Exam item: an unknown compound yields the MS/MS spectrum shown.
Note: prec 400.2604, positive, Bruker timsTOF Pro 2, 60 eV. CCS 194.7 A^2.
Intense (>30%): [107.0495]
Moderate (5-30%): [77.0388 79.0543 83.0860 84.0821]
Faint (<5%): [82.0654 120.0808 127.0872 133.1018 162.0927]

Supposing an [M+H]+ ion, M works out to 400.2604 - 1.0073 = 399.2531 Da.
Note: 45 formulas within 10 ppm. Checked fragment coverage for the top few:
C20H34FN3O4 -0.5 ppm, 100%
C16H33N9OS +0.6 ppm, 100%
C23H33N3O3 +2.3 ppm, 100%
Tied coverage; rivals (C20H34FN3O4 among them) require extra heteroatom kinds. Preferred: C23H33N3O3, +2.3 ppm, RDBE 9.
Assigned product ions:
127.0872 C6H11N2O+, loss of C17H23NO2
120.0808 C8H10N+, loss of C15H24N2O3
107.0495 C7H7O+, loss of C16H27N3O2
84.0821 C5H10N+, loss of C18H24N2O3; tetrahydropyridinium (piperidine type)
83.0860 C6H11+, loss of C17H23N3O3
79.0543 C6H7+, loss of C17H27N3O3
77.0388 C6H5+, loss of C17H29N3O3; phenyl
Possible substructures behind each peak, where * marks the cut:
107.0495 *Cc1cccc(O)c1
84.0821 *C1CCN(*)CC1
83.0860 *C1CCCCC1
79.0543 *c1cccc(*)c1
Taken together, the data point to 1-(1-cyclohexanecarbonylpiperidin-4-yl)-3-cyclopropyl-3-[(3-hydroxyphenyl)methyl]urea (C23H33N3O3; N(C(=O)N(Cc1cccc(O)c1)C1CC1)C1CCN(C(=O)C2CCCCC2)CC1).
